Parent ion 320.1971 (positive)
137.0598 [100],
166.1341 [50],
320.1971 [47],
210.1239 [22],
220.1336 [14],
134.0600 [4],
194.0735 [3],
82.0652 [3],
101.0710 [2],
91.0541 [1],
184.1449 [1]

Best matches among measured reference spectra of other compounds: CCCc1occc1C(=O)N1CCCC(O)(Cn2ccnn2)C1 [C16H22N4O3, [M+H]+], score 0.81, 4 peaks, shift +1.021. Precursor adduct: [M+H]+. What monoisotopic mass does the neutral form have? 319.1896. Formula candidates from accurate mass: C17H25N3O3 (+0.7 ppm), C12H26ClN7O (+3.4 ppm), C15H30NO4P (-4.5 ppm), C12H25F4N3O2 (+4.8 ppm); 8 CHNOPSFCl formulas within 5 ppm. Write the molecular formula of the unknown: C17H25N3O3. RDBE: 7. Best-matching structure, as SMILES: CCCc1occc1C(=O)N1CCC(N2CCCNC2=O)CC1. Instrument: Orbitrap ID-X. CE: NCE 20.
